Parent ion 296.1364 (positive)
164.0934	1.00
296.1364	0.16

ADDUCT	[M+H]+
FORMULA	C12H17N5O4
CLASS	Nucleosides, nucleotides, and analogues / Purine nucleosides
SMILES	OC1C(CO)OC(n2cnc3c(N(C)C)ncnc32)C1O
NAME	N6,N6-Dimethyladenosine
INSTRUMENT	Orbitrap ID-X
COLLISION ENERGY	NCE 20
